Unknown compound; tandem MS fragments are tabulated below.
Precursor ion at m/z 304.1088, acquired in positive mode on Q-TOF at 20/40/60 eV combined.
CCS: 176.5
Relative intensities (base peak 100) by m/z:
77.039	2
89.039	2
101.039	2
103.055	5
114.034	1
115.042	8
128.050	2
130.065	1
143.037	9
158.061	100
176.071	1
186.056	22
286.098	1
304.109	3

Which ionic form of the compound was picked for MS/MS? [M+H]+. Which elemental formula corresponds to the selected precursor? C18H14N3O2+. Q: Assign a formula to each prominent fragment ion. 186.056 C11H8NO2+; 158.061 C10H8NO+; 143.037 C9H5NO+; 115.042 C8H5N+. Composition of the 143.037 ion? C9H5NO+. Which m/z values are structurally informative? 77.039 = phenyl. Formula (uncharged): C18H13N3O2. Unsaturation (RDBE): 14. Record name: N-(4-cyanophenyl)-6-methoxyquinoline-2-carboxamide. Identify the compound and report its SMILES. COc1ccc2nc(C(=O)Nc3ccc(C#N)cc3)ccc2c1.
